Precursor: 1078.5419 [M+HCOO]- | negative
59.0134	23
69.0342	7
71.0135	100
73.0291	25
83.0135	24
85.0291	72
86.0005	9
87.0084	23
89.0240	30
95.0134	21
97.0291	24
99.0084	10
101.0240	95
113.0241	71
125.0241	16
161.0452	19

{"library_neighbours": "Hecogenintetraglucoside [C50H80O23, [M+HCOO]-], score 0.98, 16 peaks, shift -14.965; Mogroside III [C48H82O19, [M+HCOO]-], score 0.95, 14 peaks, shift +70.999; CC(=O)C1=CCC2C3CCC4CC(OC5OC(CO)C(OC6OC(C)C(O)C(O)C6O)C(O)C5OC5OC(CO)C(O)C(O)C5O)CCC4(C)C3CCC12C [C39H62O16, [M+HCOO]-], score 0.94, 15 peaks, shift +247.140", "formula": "C50H83NO21", "rdbe": "10", "class": "Steroids and steroid derivatives / Steroidal glycosides", "smiles": "OC1C(OC2C(OC3C(CO)OC(OC4CCC5(C)C(CCC6C5CCC5(C)C6CC6OC7(CCC(C)CN7)C(C)C65)C4)C(O)C3O)OC(CO)C(O)C2OC2OCC(O)C(O)C2O)OC(CO)C(O)C1O", "name": "Tomatine", "main_family": "Solanaceae", "instrument": "Orbitrap ID-X", "collision_energy": "60% (normalized)"}
